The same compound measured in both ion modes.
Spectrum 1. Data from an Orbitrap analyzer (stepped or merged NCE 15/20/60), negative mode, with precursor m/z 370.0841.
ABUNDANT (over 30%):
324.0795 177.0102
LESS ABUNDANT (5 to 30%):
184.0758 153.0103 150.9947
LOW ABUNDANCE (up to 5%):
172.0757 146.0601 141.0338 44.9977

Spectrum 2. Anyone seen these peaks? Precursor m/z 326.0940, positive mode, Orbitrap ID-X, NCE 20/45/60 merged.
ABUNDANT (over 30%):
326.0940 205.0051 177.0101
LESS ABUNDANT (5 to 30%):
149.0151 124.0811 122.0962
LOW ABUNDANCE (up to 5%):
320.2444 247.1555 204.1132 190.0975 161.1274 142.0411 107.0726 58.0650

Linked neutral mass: 325.0859 from 370.0841 as [M+HCOO]-, 325.0867 from 326.0940 as [M+H]+
Formula	C19H16ClNO2
Fragments	from the [M+HCOO]- precursor, 184.0758 C12H10NO-, 177.0102 C10H6ClO-, 153.0103 C8H6ClO-, 150.9947 C8H4ClO-, 146.0601 C9H8NO-
Smiles	c12cc(Cl)ccc1OC=CC(C(=O)Nc1c(C)cccc1C)=C2
